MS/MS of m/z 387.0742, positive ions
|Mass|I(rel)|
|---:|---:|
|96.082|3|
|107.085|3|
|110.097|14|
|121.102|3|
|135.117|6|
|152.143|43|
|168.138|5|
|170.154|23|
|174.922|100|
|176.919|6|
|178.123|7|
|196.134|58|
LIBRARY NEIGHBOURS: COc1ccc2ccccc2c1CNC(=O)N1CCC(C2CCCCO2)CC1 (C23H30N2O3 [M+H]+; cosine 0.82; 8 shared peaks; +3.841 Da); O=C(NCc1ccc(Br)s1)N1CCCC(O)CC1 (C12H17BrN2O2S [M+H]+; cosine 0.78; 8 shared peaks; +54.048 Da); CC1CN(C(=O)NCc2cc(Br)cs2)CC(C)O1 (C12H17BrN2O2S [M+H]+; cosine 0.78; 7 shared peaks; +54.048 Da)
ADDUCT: [M+H]+
FORMULA: C16H23BrN2O2S
FRAGMENTS: 196.134 C11H18NO2+; 174.922 C5H4BrS+; 152.143 C10H18N+
GROUPS: urea; piperidine; thiophene; aryl bromide
SMILES: C1CC(C2CCCCO2)CCN1C(=O)NCc1ccc(Br)s1
NAME: N-[(5-bromothiophen-2-yl)methyl]-4-(oxan-2-yl)piperidine-1-carboxamide
INSTRUMENT: Bruker timsTOF Pro 2
COLLISION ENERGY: 40 eV
CCS: 185.1
